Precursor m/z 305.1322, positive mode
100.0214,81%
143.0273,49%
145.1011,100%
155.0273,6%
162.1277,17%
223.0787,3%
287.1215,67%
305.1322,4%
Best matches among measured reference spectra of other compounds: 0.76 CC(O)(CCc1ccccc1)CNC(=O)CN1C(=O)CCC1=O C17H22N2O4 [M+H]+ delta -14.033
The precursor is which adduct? [M+H]+
Which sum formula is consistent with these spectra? C16H20N2O2S
Assign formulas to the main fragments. 287.1215 C16H19N2OS+, 162.1277 C11H16N+, 145.1011 C11H13+, 143.0273 C5H7N2OS+, 100.0214 C4H6NS+
What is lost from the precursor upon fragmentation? H2O (water) to 287.1215
Structure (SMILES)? CC(O)(CCc1ccccc1)CNC(=O)Nc1cccs1
Instrument: Orbitrap ID-X
Energy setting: NCE 20
